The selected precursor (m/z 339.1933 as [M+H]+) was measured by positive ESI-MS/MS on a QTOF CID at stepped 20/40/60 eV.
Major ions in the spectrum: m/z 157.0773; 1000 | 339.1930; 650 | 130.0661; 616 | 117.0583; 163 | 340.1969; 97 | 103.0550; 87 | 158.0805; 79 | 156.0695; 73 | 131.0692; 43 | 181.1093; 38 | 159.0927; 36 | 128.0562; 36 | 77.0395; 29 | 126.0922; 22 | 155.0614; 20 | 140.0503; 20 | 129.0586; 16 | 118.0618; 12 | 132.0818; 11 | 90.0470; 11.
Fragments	181.1093 C8H13N4O+, 159.0927 C10H11N2+, 157.0773 C10H9N2+, 156.0695 C10H8N2+
Diagnostic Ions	77.0395 = phenyl
Formula	C18H22N6O
Smiles	c1cccc(-n2nccc2CN2CC(OC)C(c3cn(C)nn3)C2)c1
Name	4-[(3S,4S)-4-methoxy-1-[(1-phenyl-1H-pyrazol-5-yl)methyl]pyrrolidin-3-yl]-1-methyl-1H-1,2,3-triazole
